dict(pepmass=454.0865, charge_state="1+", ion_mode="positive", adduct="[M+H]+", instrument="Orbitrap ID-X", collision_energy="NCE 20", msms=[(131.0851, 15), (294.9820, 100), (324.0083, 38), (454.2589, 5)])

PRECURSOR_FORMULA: C20H19F3N3O2S2+. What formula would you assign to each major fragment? 324.0083 C10H9F3N3O2S2+, 294.9820 C9H6F3N2O2S2+, 131.0851 C10H11+. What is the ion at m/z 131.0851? C10H11+. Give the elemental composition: C20H18F3N3O2S2. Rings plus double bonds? 12. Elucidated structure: Cc1sc(-c2cc(C(F)(F)F)[nH]n2)cc1S(=O)(=O)N1CC=C(c2ccccc2)CC1.
